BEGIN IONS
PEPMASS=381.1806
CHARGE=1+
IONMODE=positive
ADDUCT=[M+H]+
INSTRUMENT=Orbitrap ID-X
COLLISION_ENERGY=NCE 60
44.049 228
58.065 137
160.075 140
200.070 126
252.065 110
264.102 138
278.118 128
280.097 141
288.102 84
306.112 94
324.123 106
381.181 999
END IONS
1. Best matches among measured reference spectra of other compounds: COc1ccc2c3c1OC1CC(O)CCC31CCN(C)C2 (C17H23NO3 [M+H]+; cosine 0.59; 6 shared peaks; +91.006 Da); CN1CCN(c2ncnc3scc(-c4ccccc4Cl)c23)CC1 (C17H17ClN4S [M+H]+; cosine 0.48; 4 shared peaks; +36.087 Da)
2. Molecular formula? C22H24N2O4
3. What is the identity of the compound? Vomicine
4. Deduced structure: CN1CCC23C(=O)CC4C(=CCOC5CC(=O)N(c6c(O)cccc62)C3C54)C1
5. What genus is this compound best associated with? Strychnos
